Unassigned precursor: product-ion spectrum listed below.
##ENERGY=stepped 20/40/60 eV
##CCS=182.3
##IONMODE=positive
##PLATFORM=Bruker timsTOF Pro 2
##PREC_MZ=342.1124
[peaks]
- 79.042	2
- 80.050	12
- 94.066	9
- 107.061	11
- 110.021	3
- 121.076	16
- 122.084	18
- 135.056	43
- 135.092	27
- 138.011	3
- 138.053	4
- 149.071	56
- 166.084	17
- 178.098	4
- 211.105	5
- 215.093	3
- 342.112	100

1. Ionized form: [M+H]+
2. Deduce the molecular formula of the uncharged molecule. C17H16ClN5O
3. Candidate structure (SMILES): CN(C)c1ccc(C(=O)Nc2cnn(-c3ccccc3Cl)c2)cn1
